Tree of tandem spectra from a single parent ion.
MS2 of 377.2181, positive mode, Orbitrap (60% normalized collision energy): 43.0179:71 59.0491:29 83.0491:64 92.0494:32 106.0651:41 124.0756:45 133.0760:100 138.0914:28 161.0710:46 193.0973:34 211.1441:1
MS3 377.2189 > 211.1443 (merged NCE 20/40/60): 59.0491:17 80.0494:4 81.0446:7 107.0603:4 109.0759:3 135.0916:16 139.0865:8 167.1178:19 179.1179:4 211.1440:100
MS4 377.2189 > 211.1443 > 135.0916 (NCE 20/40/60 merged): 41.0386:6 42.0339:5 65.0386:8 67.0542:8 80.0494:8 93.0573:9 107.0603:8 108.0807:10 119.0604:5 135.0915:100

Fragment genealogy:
C19H29N4O4+ -(C8H10N2O2)-> C11H19N2O2+ -(C3H8O2)-> C8H11N2+
1. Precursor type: [M+H]+
2. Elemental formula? C19H28N4O4
3. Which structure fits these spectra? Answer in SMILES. COCCn1nc2c(c1C(=O)NCCc1nc(C)oc1C)CC(C)OC2C
